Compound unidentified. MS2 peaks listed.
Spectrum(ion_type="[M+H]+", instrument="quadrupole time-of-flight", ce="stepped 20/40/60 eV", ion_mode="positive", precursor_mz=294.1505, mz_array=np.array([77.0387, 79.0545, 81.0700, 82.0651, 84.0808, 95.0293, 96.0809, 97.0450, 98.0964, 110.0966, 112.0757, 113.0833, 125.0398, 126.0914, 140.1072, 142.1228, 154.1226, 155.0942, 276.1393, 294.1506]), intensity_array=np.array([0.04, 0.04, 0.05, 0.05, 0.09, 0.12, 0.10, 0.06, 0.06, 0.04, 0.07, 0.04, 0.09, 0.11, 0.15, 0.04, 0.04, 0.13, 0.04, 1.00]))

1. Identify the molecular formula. C16H20FNO3
2. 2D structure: O=C(COc1ccc(F)cc1)N1CCCC2(CCOC2)C1
